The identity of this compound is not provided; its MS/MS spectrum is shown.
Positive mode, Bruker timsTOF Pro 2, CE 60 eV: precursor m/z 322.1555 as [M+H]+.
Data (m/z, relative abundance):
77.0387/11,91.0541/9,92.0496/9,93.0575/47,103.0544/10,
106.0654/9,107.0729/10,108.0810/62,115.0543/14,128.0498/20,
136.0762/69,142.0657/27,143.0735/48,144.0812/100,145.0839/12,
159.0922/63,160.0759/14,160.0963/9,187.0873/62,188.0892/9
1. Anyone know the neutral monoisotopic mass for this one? 321.1477
2. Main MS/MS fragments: 159.0922 C10H11N2+, 144.0812 C10H10N+, 136.0762 C8H10NO+
3. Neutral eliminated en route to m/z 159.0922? C9H9NO2
4. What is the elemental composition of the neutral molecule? C19H19N3O2
5. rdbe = 12
6. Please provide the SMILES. Cc1cc(C(=O)NCc2c(C)cc(C)[nH]c2=O)c2ccccc2n1
